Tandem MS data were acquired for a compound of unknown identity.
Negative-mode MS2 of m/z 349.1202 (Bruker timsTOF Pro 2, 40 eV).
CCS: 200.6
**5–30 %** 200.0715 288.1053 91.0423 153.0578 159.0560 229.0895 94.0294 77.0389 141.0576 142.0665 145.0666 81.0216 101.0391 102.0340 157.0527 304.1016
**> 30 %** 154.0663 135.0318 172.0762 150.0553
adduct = [M-H]-
neutral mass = 350.1267
precursor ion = C20H17N2O4-
fragments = 200.0715 C12H10NO2-, 172.0762 C11H10NO-, 154.0663 C11H8N-, 150.0553 C8H8NO2-, 135.0318 C7H5NO2-
formula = C20H18N2O4
rdbe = 13
groups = ester, amide, methoxy, benzene ring
name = methyl 4-[3-(5-phenyl-1,3-oxazol-2-yl)propanamido]benzoate
smiles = COC(=O)c1ccc(NC(=O)CCc2ncc(-c3ccccc3)o2)cc1
